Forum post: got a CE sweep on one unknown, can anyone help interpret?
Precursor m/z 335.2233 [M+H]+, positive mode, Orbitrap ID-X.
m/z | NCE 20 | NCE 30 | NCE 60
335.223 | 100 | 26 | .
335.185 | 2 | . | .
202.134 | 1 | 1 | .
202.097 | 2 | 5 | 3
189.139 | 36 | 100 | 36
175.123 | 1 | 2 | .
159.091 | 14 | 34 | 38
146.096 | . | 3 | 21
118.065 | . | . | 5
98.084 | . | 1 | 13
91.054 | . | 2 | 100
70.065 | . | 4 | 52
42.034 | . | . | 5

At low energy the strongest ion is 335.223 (C21H27N4+), but at high energy 91.054 (C7H7+) outgrows it.
formula	C21H26N4
smiles	CCn1c(CN2CCN(Cc3ccccc3)CC2)nc2ccccc21
